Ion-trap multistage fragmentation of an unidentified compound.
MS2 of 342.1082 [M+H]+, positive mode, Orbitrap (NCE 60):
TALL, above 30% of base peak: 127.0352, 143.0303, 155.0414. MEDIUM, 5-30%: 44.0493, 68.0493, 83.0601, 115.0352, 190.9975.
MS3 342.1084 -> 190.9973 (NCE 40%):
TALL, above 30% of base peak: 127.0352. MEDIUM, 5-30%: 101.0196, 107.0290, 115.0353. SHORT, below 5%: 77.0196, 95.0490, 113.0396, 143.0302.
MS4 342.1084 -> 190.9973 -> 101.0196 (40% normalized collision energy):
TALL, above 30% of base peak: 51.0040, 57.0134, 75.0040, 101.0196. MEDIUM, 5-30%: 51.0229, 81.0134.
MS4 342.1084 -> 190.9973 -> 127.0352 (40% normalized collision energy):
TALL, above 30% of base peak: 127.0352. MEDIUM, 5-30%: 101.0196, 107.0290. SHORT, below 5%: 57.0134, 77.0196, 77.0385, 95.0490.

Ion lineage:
C15H18F2N3O2S+ -(C8H13N3)-> C7H5F2O2S+ -(O2S)-> C7H5F2+
Write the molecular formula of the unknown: C15H17F2N3O2S
Structure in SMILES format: Cc1cnn(C2CCN(S(=O)(=O)c3cc(F)c(C)cc3F)C2)c1
What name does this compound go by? 1-[1-(2,5-difluoro-4-methylbenzenesulfonyl)pyrrolidin-3-yl]-4-methyl-1H-pyrazole
